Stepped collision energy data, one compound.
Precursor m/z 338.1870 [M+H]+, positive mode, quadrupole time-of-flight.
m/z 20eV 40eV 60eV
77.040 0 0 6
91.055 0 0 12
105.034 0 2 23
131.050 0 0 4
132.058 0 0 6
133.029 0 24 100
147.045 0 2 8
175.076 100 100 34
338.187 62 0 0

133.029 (C8H5O2+) becomes the base peak at high energy, while 175.076 (C11H11O2+) holds that role at low energy.
For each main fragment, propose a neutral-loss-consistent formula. 175.076 C11H11O2+; 133.029 C8H5O2+; 105.034 C7H5O+; 91.055 C7H7+. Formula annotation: C20H23N3O2. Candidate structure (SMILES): CC1(C)COc2c(C(=O)N3CCC(c4ccncn4)CC3)cccc21.
